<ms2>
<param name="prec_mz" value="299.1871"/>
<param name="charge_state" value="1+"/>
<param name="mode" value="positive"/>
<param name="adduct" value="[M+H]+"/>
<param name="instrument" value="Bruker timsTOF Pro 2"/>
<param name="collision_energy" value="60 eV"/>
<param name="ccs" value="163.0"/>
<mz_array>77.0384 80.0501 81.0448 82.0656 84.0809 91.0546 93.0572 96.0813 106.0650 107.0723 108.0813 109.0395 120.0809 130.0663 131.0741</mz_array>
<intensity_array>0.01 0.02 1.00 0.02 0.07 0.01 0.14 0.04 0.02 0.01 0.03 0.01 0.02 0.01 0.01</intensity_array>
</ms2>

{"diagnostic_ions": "84.0809 = tetrahydropyridinium (piperidine type)", "formula": "C17H22N4O", "rdbe": "9", "smiles": "CN(c1ccccc1)C1CCN(C(=O)Cn2cccn2)CC1"}
